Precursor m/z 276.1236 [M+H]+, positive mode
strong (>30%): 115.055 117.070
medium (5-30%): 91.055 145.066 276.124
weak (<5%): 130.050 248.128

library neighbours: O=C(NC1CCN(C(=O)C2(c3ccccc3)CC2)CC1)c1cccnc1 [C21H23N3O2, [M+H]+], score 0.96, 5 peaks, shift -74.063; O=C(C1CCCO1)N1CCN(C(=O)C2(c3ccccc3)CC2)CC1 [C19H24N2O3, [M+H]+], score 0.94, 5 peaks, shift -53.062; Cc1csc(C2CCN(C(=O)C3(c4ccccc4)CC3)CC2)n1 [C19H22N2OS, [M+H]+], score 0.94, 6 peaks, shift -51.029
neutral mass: 275.1158
candidate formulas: C15H17NO4 (+2.1 ppm), C16H13N5 (-2.8 ppm), C9H19F2NO6 (-6.3 ppm), C8H14FN7O3 (+7.7 ppm), C6H16F3N7S (+8.4 ppm); 18 CHNOPSFCl formulas within 10 ppm
formula: C15H17NO4
precursor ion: C15H18NO4+
fragments: 145.066 C10H9O+; 117.070 C9H9+; 115.055 C9H7+
groups: carboxylic acid; amide; benzene ring; morpholine
smiles: O=C(O)C1CN(C(=O)C2(c3ccccc3)CC2)CCO1
instrument: Bruker timsTOF Pro 2
collision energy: stepped 20/40/60 eV
ccs: 158.7
